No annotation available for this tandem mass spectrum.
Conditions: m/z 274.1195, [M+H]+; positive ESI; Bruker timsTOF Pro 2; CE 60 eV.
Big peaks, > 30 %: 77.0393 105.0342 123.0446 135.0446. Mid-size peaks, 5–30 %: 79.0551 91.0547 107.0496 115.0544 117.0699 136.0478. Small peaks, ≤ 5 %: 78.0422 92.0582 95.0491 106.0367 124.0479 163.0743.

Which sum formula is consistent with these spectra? C14H15N3O3
Predicted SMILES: Oc1cc(NCc2ccc3c(c2)OCCCO3)ncn1
